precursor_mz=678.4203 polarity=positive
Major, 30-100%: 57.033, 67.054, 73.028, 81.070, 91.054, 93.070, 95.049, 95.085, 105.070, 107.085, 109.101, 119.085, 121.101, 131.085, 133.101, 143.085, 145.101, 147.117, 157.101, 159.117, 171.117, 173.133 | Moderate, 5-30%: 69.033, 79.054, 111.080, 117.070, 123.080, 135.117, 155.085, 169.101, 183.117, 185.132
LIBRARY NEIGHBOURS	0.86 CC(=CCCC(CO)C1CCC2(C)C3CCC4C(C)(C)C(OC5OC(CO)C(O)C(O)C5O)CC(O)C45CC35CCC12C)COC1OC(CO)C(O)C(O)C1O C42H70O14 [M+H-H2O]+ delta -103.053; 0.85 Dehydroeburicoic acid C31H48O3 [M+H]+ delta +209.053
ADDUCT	[M+NH4]+
FORMULA	C37H56O10
NP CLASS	Terpenoids > Triterpenoids > Cycloartane triterpenoids
SMILES	CC(=O)OC1CC23CC24CCC(OC2OCC(O)C(O)C2O)C(C)(C)C4CCC3C2(C)CC3OC4(CC(C)C3C12C)OCC1(C)OC14
MAIN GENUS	Actaea
INSTRUMENT	Orbitrap ID-X
COLLISION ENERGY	NCE 60%
